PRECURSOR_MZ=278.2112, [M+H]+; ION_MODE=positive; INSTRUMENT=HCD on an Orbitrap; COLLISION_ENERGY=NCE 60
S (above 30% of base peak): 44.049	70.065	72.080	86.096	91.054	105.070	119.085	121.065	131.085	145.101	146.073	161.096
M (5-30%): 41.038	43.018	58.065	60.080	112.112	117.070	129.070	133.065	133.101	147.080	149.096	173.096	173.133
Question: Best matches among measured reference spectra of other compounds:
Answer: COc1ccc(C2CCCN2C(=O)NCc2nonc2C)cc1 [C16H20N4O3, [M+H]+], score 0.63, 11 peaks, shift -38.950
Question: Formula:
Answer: C17H27NO2
Question: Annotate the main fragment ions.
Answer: 161.096 C11H13O+; 145.101 C11H13+; 131.085 C10H11+; 105.070 C8H9+; 91.054 C7H7+; 72.080 C4H10N+; 70.065 C4H8N+; 44.049 C2H6N+
Question: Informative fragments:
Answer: 91.054 = benzyl/tropylium
Question: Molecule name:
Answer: Zenidolol
Question: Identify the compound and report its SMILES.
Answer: C1Cc2c(C)ccc(OCC(O)C(C)NC(C)C)c2C1
